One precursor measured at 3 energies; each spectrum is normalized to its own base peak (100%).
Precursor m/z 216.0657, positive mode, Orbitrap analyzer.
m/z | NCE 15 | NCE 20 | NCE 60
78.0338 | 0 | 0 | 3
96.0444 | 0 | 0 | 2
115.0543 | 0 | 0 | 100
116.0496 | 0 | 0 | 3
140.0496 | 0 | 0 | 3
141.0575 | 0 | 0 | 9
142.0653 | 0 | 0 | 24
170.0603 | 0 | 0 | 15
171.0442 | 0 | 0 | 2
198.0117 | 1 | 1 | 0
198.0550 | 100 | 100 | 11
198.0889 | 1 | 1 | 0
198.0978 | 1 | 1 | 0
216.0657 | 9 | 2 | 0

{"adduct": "[M+H]+", "fragments": "198.0550 C12H8NO2+, 170.0603 C11H8NO+, 142.0653 C10H8N+", "formula": "C12H9NO3", "smiles": "O=C(O)c1ncccc1Oc1ccccc1"}
